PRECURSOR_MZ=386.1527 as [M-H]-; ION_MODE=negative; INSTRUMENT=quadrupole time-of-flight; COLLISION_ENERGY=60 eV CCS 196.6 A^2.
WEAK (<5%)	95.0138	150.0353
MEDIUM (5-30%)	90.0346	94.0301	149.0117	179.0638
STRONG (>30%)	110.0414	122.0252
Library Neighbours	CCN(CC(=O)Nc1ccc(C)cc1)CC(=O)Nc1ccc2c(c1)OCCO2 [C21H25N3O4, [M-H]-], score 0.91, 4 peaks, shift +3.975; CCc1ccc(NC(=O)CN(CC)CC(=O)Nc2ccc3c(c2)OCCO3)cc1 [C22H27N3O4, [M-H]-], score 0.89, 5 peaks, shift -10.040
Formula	C20H22FN3O4
Fragments	179.0638 C9H8FN2O-, 149.0117 C7H3NO3-, 122.0252 C6H4NO2-, 110.0414 C6H5FN-, 94.0301 C5H4NO-, 90.0346 C6H4N-
Groups	amide; tertiary amine; benzene ring; aryl fluoride
Name	2-({[(2,3-dihydro-1,4-benzodioxin-6-yl)carbamoyl]methyl}(ethyl)amino)-N-(4-fluorophenyl)acetamide
Smiles	C1COc2cc(NC(=O)CN(CC)CC(=O)Nc3ccc(F)cc3)ccc2O1
